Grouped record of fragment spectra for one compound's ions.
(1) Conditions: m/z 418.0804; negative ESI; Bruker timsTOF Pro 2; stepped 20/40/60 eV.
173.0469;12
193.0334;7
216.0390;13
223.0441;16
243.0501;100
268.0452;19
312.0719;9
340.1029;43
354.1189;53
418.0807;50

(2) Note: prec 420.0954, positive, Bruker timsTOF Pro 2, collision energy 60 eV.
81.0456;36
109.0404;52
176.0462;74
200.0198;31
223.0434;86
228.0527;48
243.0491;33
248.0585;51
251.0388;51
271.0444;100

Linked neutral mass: 419.0877 from 418.0804 as [M-H]-, 419.0881 from 420.0954 as [M+H]+
formula	C15H16F3N5O4S
fragments	from the [M+H]+ precursor, 243.0491 C9H6F3N4O+
smiles	c1nn(-c2ccc(OC)nn2)c(C(F)(F)F)c1C(=O)NC1CS(=O)(=O)C1(C)C
